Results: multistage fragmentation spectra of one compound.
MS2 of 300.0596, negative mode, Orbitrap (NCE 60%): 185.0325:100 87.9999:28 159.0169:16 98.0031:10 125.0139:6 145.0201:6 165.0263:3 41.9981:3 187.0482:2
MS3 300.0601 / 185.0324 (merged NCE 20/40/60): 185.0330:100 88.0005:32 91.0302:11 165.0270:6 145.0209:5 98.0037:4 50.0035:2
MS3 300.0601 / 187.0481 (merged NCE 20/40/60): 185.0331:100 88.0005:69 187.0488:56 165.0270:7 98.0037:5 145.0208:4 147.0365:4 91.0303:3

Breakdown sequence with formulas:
C12H9F3N3O3-, minus C4H5NO3 gives C8H4F3N2-
C12H9F3N3O3-, minus C4H3NO3 gives C8H6F3N2-
What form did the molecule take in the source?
[M-H]-
Which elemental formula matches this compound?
C12H10F3N3O3
Structure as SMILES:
c1cn2cc(C(F)(F)F)nc2cc1C(=O)NC(C)C(=O)O
